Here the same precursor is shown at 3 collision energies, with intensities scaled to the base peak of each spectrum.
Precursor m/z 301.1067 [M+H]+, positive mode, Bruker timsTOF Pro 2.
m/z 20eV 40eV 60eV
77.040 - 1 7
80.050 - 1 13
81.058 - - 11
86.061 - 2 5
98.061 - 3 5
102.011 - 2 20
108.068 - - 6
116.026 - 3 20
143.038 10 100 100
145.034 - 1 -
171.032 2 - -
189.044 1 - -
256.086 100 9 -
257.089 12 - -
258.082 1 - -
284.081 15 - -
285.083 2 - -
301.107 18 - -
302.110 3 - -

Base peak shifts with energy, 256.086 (C11H15ClN3O2+) first, then 143.038 (C6H8ClN2+) at the top of the ramp.
Peak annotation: 284.081 C12H15ClN3O3+, 256.086 C11H15ClN3O2+, 143.038 C6H8ClN2+, 81.058 C5H7N+, 80.050 C5H6N+. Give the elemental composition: C12H17ClN4O3. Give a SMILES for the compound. Cc1nn(CC(=O)N2CCOCC2C(N)=O)c(C)c1Cl. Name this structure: 4-[2-(4-chloro-3,5-dimethyl-1H-pyrazol-1-yl)acetyl]morpholine-3-carboxamide.
